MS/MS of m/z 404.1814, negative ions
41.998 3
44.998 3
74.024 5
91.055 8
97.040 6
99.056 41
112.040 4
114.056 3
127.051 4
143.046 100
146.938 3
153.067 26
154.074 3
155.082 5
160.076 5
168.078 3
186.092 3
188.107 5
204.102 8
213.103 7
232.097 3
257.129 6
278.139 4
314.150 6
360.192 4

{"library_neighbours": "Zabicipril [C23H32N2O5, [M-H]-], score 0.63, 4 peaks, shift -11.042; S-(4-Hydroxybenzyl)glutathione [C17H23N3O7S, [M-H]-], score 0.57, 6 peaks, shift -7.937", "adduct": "[M-H]-", "neutral_mass": "405.1900", "candidate_formulas": "C12H30F2N7O2PS (-0.2 ppm), C20H30ClF2NO3 (+1.1 ppm), C19H30F2NO4P (+1.5 ppm), C20H27N3O6 (-3.2 ppm), C19H33FNO3PS (-4.0 ppm); 48 CHNOPSFCl formulas within 5 ppm", "formula": "C20H27N3O6", "rdbe": "9", "class": "Amino acids, peptides, and analogues", "smiles": "CCOC(=O)C(CCc1ccccc1)NC(C)C(=O)N1C(=O)N(C)CC1C(=O)O", "name": "imidapril", "instrument": "Orbitrap ID-X", "collision_energy": "30% (normalized)"}
